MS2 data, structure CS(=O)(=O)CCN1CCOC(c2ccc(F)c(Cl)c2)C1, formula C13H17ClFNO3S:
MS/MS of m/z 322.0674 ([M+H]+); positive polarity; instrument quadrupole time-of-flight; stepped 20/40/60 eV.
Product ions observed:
above 30% of base peak: 322.068 [C13H18ClFNO3S+]
5-30%: 148.056 [C9H7FN+]; 149.063 [C6H13O2S+]; 150.060 [C5H12NO2S+]; 171.025; 182.017 [C9H6ClFN+]; 184.033 [C9H8ClFN+]
CCS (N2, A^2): 173.3
